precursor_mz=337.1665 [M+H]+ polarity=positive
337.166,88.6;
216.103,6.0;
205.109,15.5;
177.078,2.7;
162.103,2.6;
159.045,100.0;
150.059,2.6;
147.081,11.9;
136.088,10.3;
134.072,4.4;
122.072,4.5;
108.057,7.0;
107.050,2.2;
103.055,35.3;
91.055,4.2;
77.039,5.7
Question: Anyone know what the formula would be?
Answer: C19H20N4O2
Question: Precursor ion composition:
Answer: C19H21N4O2+
Question: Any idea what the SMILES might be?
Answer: Cc1cccc2cc(C(=O)N3CCCN(c4cccnn4)CC3)oc12
Question: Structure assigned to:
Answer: 1-(7-methyl-1-benzofuran-2-carbonyl)-4-(pyridazin-3-yl)-1,4-diazepane
Question: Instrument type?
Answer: Bruker timsTOF Pro 2
Question: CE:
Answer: 20/40/60 eV combined
Question: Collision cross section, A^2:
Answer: 176.8
